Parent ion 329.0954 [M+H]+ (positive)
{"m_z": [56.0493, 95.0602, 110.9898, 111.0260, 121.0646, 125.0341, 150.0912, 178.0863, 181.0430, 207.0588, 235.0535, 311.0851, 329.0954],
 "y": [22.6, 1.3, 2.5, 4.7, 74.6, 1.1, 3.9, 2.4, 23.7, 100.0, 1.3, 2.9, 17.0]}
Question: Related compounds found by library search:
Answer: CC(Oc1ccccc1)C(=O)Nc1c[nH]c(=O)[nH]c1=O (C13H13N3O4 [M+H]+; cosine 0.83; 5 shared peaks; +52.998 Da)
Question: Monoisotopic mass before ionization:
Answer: 328.0882
Question: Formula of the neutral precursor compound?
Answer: C17H16N2O3S
Question: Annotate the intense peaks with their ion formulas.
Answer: 207.0588 C10H11N2OS+, 181.0430 C8H9N2OS+, 150.0912 C9H12NO+, 121.0646 C8H9O+, 56.0493 C3H6N+
Question: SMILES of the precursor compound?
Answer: CC(Oc1ccccc1)C(=O)NCc1cc(-c2cccs2)on1
Question: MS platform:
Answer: Orbitrap ID-X
Question: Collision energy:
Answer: NCE 20%
